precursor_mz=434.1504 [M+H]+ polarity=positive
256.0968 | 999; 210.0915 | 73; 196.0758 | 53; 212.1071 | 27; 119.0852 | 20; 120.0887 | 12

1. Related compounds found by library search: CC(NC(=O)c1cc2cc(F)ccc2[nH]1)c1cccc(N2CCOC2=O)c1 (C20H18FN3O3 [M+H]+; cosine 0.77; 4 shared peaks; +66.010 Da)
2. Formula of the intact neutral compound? C26H24ClNO3
3. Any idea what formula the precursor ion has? C26H25ClNO3+
4. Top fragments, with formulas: 256.0968 C15H14NO3+; 210.0915 C14H12NO+; 196.0758 C13H10NO+
5. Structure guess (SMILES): CC(Oc1ccc2ncc(C=CC(=O)O)c(C3CC3)c2c1)c1c(Cl)cccc1C1CC1
6. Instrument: Orbitrap ID-X
7. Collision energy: NCE 30
